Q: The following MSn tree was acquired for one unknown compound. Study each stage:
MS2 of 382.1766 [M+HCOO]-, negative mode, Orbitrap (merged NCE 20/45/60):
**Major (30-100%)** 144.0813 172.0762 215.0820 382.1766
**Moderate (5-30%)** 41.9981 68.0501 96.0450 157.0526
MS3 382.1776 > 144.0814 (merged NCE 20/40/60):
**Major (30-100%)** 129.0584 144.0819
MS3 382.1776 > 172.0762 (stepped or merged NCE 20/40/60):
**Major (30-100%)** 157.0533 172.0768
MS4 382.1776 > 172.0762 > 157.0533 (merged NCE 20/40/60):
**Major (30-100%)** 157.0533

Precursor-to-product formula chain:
C21H24N3O4- -(C11H14N2O4)-> C10H10N-
C21H24N3O4- -(C10H14N2O3)-> C11H10NO- -(CH3)-> C10H7NO-
FORMULA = C20H23N3O2
SMILES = CN(CCCc1cc(-c2ccccc2)no1)C(=O)C1(C#N)CCCC1
